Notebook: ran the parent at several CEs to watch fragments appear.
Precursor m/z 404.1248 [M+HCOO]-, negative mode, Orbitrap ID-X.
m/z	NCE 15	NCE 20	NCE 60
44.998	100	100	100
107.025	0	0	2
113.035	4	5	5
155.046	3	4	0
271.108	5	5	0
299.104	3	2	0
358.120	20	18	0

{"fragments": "358.120 C21H16N3O3-; 44.998 CHO2-", "formula": "C21H17N3O3", "smiles": "O=C(NCc1ncccn1)c1ccc2c(c1)CC(c1ccccc1)OC2=O"}
